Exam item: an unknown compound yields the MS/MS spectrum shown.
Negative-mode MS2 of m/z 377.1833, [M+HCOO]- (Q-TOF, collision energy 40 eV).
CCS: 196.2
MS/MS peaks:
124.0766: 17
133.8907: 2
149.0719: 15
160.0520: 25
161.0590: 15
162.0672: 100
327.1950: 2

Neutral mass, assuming [M+HCOO]-: 377.1833 - 44.9982 = 332.1851 Da.
Of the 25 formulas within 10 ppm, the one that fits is C17H24N4O3 (+0.8 ppm, RDBE 8).
The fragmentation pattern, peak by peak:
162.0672 C8H8N3O-, loss of C10H17NO4
160.0520 C8H6N3O-, loss of C10H19NO4
149.0719 C8H9N2O-, loss of C10H16N2O4
124.0766 C7H10NO-, loss of C11H15N3O4
Putative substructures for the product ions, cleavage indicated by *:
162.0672 *NC(=O)NCc1ccc(C)nc1*
160.0520 *NC(=O)NCc1ccc(C)nc1*
149.0719 *NCc1ccc(C)nc1OC
124.0766 *c1c(CC)noc1CC
With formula C17H24N4O3, the structure that explains the spectrum is CCc1noc(CC)c1CNC(=O)NCc1ccc(C)nc1OC.
